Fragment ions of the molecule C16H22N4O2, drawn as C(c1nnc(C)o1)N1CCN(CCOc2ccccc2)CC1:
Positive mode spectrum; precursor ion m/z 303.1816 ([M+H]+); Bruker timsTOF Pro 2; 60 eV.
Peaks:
dominant (30-100%): [70.0654 77.0389 82.0653 83.0608 91.0547 97.0766 98.0845]
intermediate (5-30%): [84.0813 93.0706 111.0922 121.0653 125.1082]
CCS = 170.7
